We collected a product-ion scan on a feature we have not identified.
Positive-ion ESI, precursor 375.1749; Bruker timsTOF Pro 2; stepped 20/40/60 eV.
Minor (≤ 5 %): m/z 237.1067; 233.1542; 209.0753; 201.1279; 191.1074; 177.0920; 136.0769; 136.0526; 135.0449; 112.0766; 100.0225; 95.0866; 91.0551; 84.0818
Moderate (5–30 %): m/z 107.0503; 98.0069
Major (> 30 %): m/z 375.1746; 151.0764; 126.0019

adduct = [M+H]+
formula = C20H26N2O3S
name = 2-[2-(3,4-dimethoxyphenyl)ethyl]-1-(2-methyl-1,3-thiazole-5-carbonyl)piperidine
smiles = COc1ccc(CCC2CCCCN2C(=O)c2cnc(C)s2)cc1OC
